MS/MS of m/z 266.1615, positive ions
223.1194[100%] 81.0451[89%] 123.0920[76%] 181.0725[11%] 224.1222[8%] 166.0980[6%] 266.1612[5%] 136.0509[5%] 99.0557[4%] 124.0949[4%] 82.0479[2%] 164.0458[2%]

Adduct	[M+H]+
Formula	C12H19N5O2
Fragments	223.1194 C10H15N4O2+, 181.0725 C7H9N4O2+, 166.0980 C8H12N3O+, 136.0509 C6H6N3O+, 123.0920 C7H11N2+, 99.0557 C4H7N2O+, 81.0451 C4H5N2+
Smiles	CC(C)n1ccc(CNC(=O)C2CN(C)C(=O)N2)n1
Instrument	Bruker timsTOF Pro 2
Collision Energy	stepped 20/40/60 eV
Ccs	165.7
